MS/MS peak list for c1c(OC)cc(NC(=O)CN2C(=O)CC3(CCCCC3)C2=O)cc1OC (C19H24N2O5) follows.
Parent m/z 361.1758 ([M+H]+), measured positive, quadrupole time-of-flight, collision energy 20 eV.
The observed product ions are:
peak_mz = [152.108, 154.087, 180.103, 208.097, 343.166, 361.177]
relInt = [8, 5, 100, 39, 4, 32]
ann = ["C9H14NO+", "C8H12NO2+", "C10H14NO2+", "C11H14NO3+", "C19H23N2O4+", "C19H25N2O5+"]
Collision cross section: 190.9
